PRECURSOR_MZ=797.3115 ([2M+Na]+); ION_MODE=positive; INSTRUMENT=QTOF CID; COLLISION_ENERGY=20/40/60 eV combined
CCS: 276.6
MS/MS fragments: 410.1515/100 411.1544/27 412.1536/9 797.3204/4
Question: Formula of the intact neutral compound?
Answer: C20H25N3O3S
